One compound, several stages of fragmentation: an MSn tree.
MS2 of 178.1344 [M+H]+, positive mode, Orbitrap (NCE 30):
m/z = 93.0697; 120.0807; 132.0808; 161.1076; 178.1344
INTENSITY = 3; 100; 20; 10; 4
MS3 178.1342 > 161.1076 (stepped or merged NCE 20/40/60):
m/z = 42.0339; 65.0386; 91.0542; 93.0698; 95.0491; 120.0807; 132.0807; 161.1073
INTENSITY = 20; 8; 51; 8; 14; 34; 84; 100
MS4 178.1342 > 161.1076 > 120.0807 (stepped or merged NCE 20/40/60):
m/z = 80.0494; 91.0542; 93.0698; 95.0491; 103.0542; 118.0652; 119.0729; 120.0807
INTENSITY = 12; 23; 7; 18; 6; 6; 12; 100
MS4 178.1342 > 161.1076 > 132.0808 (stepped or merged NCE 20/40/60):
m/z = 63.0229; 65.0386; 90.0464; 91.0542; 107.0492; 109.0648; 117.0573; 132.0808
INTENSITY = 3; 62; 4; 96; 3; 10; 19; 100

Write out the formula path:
C10H16N3+ -(H3N)-> C10H13N2+ -(C2H3N)-> C8H10N+
C10H16N3+ -(H3N)-> C10H13N2+ -(CH3N)-> C9H10N+
Which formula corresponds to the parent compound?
C10H15N3
Annotated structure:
CC(N)=NCc1cccc(CN)c1
